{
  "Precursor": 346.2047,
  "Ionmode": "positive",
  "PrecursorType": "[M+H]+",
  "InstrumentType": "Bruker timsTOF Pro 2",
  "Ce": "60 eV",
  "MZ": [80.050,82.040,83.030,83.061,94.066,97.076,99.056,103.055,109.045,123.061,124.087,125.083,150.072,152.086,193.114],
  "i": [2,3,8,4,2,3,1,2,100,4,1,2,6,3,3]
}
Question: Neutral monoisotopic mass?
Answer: 345.1965
Question: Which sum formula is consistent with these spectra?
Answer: C18H24FN5O
Question: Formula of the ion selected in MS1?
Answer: C18H25FN5O+
Question: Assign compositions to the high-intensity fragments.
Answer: 150.072 C9H9FN+, 123.061 C8H8F+, 109.045 C7H6F+, 97.076 C5H9N2+, 83.061 C4H7N2+
Question: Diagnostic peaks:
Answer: 109.045 = fluorobenzyl
Question: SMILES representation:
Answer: CC(C)(C)n1cc(CN2CCN(Cc3cccc(F)c3)C(=O)C2)nn1
